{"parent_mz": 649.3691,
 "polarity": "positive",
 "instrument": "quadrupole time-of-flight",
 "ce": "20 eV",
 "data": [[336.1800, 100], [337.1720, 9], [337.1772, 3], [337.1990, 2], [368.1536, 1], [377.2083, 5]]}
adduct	[2M+Na]+
formula	C17H23N5O
